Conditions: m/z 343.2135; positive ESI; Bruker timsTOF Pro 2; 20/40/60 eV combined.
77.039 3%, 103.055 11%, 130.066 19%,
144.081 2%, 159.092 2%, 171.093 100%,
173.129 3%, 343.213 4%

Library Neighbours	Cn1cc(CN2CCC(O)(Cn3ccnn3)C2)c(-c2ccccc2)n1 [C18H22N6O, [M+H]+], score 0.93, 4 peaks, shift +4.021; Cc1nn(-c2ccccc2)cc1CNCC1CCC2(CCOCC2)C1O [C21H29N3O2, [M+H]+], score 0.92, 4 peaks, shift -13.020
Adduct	[M+H]+
Formula	C19H26N4O2
Diagnostic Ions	77.039 = phenyl
Smiles	CNC(=O)CC1(O)CCCN(Cc2cnc(C)n2-c2ccccc2)C1
